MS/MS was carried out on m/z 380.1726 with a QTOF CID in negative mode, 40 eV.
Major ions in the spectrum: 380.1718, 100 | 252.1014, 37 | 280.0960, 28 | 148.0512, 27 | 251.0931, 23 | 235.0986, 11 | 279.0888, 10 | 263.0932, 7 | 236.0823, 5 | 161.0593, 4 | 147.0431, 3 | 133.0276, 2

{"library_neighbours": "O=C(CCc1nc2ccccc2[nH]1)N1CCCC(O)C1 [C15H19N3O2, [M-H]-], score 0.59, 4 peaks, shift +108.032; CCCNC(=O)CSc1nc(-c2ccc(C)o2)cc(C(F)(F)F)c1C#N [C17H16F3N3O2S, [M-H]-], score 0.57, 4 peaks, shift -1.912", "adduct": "[M-H]-", "neutral_mass": "381.1801", "candidate_formulas": "C20H23N5O3 (-0.6 ppm), C19H27NO7 (+2.9 ppm), C17H27N5O3S (-9.4 ppm), C23H27NO2S (+9.5 ppm), C11H26F3N5O6 (-9.6 ppm); 62 CHNOPSFCl formulas within 10 ppm", "formula": "C20H23N5O3", "fragments": "251.0931 C14H11N4O-, 235.0986 C14H11N4-, 148.0512 C7H6N3O-", "rdbe": "12", "smiles": "Cn1ncc2c(O)c(C(=O)Nc3ccccc3CN3CCC(O)CC3)cnc21"}
